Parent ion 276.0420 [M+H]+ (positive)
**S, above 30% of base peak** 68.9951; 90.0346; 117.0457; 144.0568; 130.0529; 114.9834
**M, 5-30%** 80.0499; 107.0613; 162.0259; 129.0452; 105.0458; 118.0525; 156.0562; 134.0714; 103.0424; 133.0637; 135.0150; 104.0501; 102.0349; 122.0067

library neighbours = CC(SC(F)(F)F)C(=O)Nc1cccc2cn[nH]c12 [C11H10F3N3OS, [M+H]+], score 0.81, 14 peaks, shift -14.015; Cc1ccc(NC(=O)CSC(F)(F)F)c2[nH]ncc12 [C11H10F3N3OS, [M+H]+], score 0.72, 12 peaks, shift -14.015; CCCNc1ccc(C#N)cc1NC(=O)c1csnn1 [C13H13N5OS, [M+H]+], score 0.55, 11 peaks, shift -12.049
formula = C10H8F3N3OS
fragments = 156.0562 C9H6N3+, 134.0714 C7H8N3+, 118.0525 C7H6N2+, 114.9834 C2H2F3S+, 68.9951 CF3+
groups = amide; thioether; benzene ring; pyrazole; trifluoromethyl
smiles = O=C(CSC(F)(F)F)Nc1cccc2cn[nH]c12
instrument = Bruker timsTOF Pro 2
collision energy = 60 eV
ccs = 153.3
